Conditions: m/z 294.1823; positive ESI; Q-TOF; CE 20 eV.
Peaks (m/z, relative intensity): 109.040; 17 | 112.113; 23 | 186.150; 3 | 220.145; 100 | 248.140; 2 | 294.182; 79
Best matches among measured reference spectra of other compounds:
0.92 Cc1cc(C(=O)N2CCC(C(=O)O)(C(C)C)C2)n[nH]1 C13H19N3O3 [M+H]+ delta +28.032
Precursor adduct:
[M+H]+
Which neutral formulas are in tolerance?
C8H23N9OS (+1.4 ppm), C15H23N3O3 (+3.7 ppm), C15H26ClF2N (+9.7 ppm); 14 CHNOPSFCl formulas within 10 ppm
Write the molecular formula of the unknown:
C15H23N3O3
Formula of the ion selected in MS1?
C15H24N3O3+
Proposed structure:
CCOC(=O)C1(C(C)C)CCN(C(=O)c2cc(C)n[nH]2)C1
